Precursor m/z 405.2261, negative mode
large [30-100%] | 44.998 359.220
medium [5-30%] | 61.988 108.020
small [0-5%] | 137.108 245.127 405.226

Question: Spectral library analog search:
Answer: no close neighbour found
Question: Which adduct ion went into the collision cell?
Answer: [M+HCOO]-
Question: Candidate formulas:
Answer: C10H30ClFN10O (+0.7 ppm), C18H28N6O2 (+1.5 ppm), C23H33FS (-2.2 ppm), C18H36N2OS2 (+2.8 ppm); 14 CHNOPSFCl formulas within 5 ppm
Question: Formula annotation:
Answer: C18H28N6O2
Question: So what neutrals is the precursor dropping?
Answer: CH2O2 (formic acid from the adduct) to 359.220
Question: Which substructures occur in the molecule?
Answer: amide; tertiary amine; morpholine; pyrazole
Question: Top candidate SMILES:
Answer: CC(C)(C)c1nn(C)cc1C(=O)Nc1cnn(CCN2CCOCC2)c1
Question: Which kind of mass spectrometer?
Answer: Orbitrap ID-X
Question: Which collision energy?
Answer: NCE 15/20/60 merged
